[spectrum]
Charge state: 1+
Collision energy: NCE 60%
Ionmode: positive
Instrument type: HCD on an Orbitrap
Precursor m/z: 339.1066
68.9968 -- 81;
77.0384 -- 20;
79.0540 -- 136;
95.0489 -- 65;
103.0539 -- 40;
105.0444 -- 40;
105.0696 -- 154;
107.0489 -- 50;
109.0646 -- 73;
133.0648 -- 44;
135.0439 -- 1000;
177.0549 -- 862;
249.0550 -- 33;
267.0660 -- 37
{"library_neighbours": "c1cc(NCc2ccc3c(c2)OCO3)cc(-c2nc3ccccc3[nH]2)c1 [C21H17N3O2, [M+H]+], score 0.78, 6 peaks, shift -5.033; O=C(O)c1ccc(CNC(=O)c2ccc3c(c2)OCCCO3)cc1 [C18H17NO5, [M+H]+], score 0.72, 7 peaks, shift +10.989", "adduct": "[M+H]+", "formula": "C16H18O8", "np_class": "Shikimates and Phenylpropanoids; Coumarins; Simple coumarins", "smiles": "Cc1cccc2oc(=O)cc(OC3OC(CO)C(O)C(O)C3O)c12", "name": "Gerberinside", "main_family": "Asteraceae"}
